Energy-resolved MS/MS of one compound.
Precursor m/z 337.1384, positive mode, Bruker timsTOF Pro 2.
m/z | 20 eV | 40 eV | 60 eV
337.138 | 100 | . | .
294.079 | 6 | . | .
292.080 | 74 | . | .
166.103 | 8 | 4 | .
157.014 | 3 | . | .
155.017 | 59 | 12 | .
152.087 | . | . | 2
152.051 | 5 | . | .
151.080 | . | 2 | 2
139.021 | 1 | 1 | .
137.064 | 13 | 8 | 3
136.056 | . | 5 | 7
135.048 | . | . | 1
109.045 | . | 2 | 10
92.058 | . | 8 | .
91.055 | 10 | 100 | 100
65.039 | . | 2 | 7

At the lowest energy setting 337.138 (C17H22FN2O2S+) is the base peak; at the highest, 91.055 (C7H7+) is.
adduct	[M+H]+
fragments	292.080 C15H15FNO2S+, 155.017 C7H7O2S+, 91.055 C7H7+
formula	C17H21FN2O2S
smiles	Cc1ccc(S(=O)(=O)NCC(c2cccc(F)c2)N(C)C)cc1
